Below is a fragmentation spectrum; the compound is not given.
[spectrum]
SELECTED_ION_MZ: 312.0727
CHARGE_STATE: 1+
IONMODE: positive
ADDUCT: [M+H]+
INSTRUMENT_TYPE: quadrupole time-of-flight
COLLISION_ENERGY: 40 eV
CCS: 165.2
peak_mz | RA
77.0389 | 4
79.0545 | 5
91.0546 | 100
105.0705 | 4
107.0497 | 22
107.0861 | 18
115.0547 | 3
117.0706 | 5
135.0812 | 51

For [M+H]+ the neutral molecule weighs 312.0727 - 1.0073 = 311.0654.
56 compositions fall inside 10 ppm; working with C14H17NO3S2 (+1.4 ppm; RDBE 7).
Can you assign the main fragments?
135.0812 C9H11O+, loss of C5H7NO2S2
117.0706 C9H9+, loss of C5H9NO3S2
107.0861 C8H11+, loss of C6H7NO3S2
107.0497 C7H7O+, loss of C7H11NO2S2
91.0546 C7H7+, loss of C7H11NO3S2; benzyl/tropylium
Formula C14H17NO3S2 - structure CCOc1ccccc1CS(=O)(=O)Cc1csc(C)n1.
